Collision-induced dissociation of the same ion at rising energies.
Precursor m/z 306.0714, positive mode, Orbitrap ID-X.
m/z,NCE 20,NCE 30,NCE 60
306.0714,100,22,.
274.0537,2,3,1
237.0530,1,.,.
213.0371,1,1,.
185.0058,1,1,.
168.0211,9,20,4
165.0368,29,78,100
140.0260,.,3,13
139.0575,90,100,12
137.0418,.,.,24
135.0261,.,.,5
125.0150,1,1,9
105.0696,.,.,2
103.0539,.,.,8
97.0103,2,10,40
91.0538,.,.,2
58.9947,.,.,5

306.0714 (C16H17ClNOS+) rules the low-energy spectrum, and 165.0368 (C9H9OS+) rules the high-energy one.
1. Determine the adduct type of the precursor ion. [M+H]+
2. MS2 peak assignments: 168.0211 C8H7ClNO+; 165.0368 C9H9OS+; 140.0260 C7H7ClN+; 139.0575 C8H11S+; 137.0418 C8H9S+; 97.0103 C5H5S+
3. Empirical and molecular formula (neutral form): C16H16ClNOS
4. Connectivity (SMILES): Cc1ccc(Cl)cc1NC(=O)c1csc2c1CCCC2
